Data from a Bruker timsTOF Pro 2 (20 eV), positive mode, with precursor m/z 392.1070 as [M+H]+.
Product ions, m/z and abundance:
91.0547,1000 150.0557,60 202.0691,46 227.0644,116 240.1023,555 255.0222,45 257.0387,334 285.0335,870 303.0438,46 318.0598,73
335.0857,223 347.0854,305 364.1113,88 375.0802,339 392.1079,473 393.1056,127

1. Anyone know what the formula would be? C21H17N3O3S
2. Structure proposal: O=C(NCc1ccccc1)c1cccc(OCc2nc(-c3ccsc3)no2)c1
